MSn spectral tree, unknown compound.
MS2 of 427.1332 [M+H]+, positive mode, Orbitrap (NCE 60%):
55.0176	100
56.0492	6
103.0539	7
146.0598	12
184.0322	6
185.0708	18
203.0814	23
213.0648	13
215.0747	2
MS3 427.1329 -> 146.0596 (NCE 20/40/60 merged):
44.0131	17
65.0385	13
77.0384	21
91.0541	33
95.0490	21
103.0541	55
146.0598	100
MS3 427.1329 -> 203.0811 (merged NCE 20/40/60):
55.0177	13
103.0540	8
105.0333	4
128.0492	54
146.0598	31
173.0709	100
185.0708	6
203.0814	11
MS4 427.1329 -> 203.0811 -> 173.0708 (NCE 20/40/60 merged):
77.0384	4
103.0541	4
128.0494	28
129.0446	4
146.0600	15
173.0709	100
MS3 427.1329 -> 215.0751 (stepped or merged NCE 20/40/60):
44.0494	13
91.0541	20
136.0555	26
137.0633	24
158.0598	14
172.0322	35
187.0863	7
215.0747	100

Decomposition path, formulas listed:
C22H21ClFN4O2+ -(C12H8N2O2)-> C10H13ClFN2+
MolecularFormula: C22H20ClFN4O2
Give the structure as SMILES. O=C(Cn1cnc(-c2ccccc2)cc1=O)N1CCN(c2ccc(F)c(Cl)c2)CC1
